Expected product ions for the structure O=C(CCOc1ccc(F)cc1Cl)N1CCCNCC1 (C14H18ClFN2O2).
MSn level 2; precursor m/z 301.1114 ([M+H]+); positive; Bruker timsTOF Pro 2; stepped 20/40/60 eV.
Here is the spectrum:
{"peaks": [[84.080, 2, "C5H10N+"], [95.030, 6, "C6H4F+"], [101.108, 28, "C5H13N2+"], [108.985, 2], [112.077, 5, "C6H10NO+"], [128.991, 15, "C6H3ClF+"], [131.006, 5, "C6H5ClF+"], [155.119, 13, "C8H15N2O+"], [159.002, 24, "C7H5ClFO+"], [201.012, 6, "C9H7ClFO2+"], [258.070, 31, "C12H14ClFNO2+"], [301.113, 100, "C14H19ClFN2O2+"]]}
CCS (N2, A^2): 163.3
